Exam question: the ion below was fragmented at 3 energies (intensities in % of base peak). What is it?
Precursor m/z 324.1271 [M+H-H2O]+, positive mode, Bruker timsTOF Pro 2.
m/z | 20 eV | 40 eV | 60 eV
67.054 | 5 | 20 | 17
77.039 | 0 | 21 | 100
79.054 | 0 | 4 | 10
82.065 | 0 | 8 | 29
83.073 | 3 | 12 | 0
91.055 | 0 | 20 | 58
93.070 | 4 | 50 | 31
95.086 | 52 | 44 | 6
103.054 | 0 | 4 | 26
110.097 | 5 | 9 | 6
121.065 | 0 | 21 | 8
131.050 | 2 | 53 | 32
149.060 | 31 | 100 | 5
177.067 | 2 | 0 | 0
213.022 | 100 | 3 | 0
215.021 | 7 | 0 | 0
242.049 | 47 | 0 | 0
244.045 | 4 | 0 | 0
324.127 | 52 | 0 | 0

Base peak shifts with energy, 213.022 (C9H9O4S+) first, then 77.039 (C6H5+) at the top of the ramp.
1. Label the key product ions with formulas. 242.049 C10H12NO4S+, 213.022 C9H9O4S+, 149.060 C9H9O2+, 131.050 C9H7O+, 121.065 C8H9O+, 103.054 C8H7+, 95.086 C7H11+, 93.070 C7H9+
2. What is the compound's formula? C16H23NO5S
3. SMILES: Cc1ccc(S(=O)(=O)NCCCC2(O)CCC2)c(C)c1C(=O)O
